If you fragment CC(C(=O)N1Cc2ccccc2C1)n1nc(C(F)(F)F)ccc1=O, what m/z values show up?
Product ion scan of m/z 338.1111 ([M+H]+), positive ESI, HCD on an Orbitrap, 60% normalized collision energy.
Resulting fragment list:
191.043 = 100 <C7H6F3N2O+>
165.027 = 38 <C5H4F3N2O+>
120.081 = 32 <C8H10N+>
93.070 = 5 <C7H9+>
150.016 = 2
